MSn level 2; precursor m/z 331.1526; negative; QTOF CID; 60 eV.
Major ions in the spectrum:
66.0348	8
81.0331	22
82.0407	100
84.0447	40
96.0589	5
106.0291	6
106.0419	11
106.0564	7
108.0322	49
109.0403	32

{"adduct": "[M-H]-", "neutral_mass": "332.1597", "formula": "C15H20N6O3", "smiles": "CCOc1ncccc1NC(=O)N1CCOC(c2nncn2C)C1"}
